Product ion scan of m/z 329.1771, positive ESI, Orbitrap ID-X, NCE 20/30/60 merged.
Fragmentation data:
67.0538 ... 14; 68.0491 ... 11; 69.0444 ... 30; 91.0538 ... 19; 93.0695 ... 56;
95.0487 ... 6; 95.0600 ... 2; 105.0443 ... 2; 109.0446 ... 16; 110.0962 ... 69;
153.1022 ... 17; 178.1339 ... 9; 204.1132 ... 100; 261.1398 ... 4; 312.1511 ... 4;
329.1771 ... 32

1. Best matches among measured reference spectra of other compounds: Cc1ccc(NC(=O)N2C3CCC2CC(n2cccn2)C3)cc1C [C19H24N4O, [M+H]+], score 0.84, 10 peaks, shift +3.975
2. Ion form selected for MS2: [M+H]+
3. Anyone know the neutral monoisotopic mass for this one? 328.1699
4. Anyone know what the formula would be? C18H21FN4O
5. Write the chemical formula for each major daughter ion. 204.1132 C11H14N3O+; 110.0962 C7H12N+; 93.0695 C7H9+
6. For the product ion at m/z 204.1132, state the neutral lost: C7H8FN
7. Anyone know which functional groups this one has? urea; benzene ring; piperidine; pyrrolidine; pyrazole; aryl fluoride
8. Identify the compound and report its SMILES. C1C2CCC(CC1n1cccn1)N2C(=O)NCc1ccc(F)cc1
